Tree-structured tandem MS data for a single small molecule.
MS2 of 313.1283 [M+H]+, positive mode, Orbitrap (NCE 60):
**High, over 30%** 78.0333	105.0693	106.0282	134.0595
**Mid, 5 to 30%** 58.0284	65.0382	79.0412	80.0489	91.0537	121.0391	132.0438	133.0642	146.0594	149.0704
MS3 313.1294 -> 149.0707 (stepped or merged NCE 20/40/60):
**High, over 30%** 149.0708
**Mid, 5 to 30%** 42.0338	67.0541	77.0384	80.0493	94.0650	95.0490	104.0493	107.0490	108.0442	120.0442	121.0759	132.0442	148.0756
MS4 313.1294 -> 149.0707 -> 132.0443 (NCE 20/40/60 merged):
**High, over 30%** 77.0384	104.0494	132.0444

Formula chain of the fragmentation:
C16H17N4O3+ -(C8H8N2O2)-> C8H9N2O+ -(H3N)-> C8H6NO+
Question: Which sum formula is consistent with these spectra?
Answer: C16H16N4O3
Question: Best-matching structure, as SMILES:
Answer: C(C)(=NNC(=O)c1cccnc1)c1ccccc1OCC(N)=O
